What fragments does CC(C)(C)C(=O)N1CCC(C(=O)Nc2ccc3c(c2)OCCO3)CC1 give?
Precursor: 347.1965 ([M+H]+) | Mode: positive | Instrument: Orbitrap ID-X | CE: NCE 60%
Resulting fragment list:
m/z: 41.038 | I: 0.02 C3H5+; m/z: 56.049 | I: 0.02 C3H6N+; m/z: 57.070 | I: 1.00 C4H9+; m/z: 82.065 | I: 0.04 C5H8N+; m/z: 84.080 | I: 0.12 C5H10N+; m/z: 94.065 | I: 0.03 C6H8N+; m/z: 112.075 | I: 0.20 C6H10NO+; m/z: 202.086 | I: 0.07 C12H12NO2+
